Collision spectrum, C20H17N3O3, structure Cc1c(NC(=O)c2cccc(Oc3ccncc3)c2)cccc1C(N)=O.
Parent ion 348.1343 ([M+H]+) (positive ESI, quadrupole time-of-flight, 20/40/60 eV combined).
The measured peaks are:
115.053	3
142.061	3
142.066	6
154.066	2
170.060	24
171.068	33
197.073	3
198.056	23
303.112	14
304.107	3
331.107	31
348.135	100
